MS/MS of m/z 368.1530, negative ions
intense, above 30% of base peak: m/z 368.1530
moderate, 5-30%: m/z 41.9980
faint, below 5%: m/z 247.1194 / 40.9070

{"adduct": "[M-H]-", "candidate_formulas": "C11H22ClF2N9O (-0.3 ppm), C19H20FN5O2 (+0.5 ppm), C22H19N5O (+3.6 ppm), C16H26F3NO3S (+4.7 ppm), C22H27NS2 (+4.8 ppm); 30 CHNOPSFCl formulas within 5 ppm", "formula": "C19H20FN5O2", "precursor_ion": "C19H19FN5O2-", "smiles": "Fc1ccc(-c2noc(-c3ccc(NCCN4CCOCC4)nc3)n2)cc1", "name": "5-[3-(4-FLUOROPHENYL)-1,2,4-OXADIAZOL-5-YL]-N-[2-(MORPHOLIN-4-YL)ETHYL]PYRIDIN-2-AMINE", "instrument": "Orbitrap ID-X", "collision_energy": "NCE 20%"}
